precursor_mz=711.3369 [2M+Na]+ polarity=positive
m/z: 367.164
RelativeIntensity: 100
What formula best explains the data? C19H24N2O4
Which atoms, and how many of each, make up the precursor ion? C38H48N4NaO8+
Number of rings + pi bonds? 9
Instrument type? Bruker timsTOF Pro 2
CE: 20 eV
CCS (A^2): 267.5
